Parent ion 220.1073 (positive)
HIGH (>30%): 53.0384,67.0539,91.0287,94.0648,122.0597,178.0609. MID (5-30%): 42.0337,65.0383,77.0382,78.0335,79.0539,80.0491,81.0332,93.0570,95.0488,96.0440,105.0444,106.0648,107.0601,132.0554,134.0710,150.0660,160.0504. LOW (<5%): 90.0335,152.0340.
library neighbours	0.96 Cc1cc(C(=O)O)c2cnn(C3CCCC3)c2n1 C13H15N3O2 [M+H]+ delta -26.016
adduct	[M+H]+
candidate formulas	C6H14ClN7 (+0.5 ppm), C6H13F4N3O (+2.5 ppm), C11H13N3O2 (-3.4 ppm)
formula	C11H13N3O2
smiles	Cc1cc(C(=O)O)c2cnn(C(C)C)c2n1
instrument	Orbitrap ID-X
collision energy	NCE 60
